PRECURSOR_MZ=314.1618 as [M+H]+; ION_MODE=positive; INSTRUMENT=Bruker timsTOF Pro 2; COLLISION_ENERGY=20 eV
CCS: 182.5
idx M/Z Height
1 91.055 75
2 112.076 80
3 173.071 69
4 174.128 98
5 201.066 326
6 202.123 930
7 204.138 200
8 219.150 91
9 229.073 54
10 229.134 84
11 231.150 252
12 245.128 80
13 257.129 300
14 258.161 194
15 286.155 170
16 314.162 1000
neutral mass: 313.1539
diagnostic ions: 91.055 = benzyl/tropylium
formula: C16H19N5O2
groups: amide; benzene ring; piperidine
smiles: O=C(NCc1ccc(C(=O)N2CCCCC2)cc1)c1c[nH]nn1
